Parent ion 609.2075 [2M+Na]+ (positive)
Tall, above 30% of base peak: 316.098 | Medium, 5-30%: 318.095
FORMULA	C15H19NO3S
FRAGMENTS	316.098 C15H19NNaO3S+
INSTRUMENT	Bruker timsTOF Pro 2
COLLISION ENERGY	stepped 20/40/60 eV
CCS	246.9
